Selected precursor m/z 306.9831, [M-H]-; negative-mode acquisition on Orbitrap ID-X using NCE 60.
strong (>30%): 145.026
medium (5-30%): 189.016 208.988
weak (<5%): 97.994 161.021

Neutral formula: C10H7F3N2O2S2. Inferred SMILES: c1(C(F)(F)F)cccc(S(=O)(=O)Nc2nccs2)c1. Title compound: N-(1,3-thiazol-2-yl)-3-(trifluoromethyl)benzenesulfonamide.
